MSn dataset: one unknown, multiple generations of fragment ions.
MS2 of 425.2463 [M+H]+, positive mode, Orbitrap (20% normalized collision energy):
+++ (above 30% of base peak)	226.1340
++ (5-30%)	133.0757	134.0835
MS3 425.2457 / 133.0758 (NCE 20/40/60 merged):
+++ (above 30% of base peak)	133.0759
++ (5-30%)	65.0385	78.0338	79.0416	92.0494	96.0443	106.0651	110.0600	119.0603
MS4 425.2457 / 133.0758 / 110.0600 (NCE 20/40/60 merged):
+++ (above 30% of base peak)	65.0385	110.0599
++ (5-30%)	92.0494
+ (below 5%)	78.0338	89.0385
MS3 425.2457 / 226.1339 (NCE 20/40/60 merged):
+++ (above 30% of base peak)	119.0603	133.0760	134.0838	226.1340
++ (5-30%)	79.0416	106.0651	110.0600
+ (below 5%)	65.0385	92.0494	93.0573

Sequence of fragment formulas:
C26H29N6+, minus C18H20N4 gives C8H9N2+
C26H29N6+, minus C12H13N3 gives C14H16N3+
Chemical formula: C26H28N6
Class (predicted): Pyridines and derivatives / 2-pyridylmethylamines
Candidate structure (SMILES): c1ccc(CN(CCN(Cc2ccccn2)Cc2ccccn2)Cc2ccccn2)nc1
What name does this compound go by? TPEN
